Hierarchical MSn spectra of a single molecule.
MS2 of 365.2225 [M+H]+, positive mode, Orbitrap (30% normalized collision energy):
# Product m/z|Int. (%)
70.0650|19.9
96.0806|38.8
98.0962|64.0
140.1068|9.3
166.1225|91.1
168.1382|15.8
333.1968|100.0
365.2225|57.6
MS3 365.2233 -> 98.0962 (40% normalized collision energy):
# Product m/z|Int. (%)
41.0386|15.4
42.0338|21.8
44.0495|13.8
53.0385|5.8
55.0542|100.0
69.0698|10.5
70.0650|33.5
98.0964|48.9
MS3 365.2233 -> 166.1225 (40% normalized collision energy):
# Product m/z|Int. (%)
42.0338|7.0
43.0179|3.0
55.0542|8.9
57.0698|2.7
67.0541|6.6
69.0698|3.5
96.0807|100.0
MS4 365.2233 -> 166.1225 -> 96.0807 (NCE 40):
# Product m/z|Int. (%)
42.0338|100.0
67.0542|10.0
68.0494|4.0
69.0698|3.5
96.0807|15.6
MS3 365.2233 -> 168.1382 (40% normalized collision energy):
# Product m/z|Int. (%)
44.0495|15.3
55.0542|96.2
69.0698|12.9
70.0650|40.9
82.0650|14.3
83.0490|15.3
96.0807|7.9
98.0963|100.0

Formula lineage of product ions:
C20H30FN2O3+ -(C14H18FNO3)-> C6H12N+
C20H30FN2O3+ -(C10H14FNO2)-> C10H16NO+ -(C4H6O)-> C6H10N+
C20H30FN2O3+ -(C10H12FNO2)-> C10H18NO+
Formula: C20H29FN2O3
Smiles: COC(C)(C(=O)NC1CCN(CC2CCOC2)CC1)c1ccccc1F
